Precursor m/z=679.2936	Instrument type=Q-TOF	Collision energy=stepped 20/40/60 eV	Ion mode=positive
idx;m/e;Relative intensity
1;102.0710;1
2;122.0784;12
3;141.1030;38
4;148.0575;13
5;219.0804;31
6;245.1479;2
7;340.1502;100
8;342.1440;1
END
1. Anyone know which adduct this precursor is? [2M+H]+
2. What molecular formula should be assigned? C13H23F2N3O3S
3. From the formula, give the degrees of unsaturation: 3
4. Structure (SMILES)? CS(=O)(=O)NCC1CCCCN1C(=O)N1CCC(F)(F)CC1
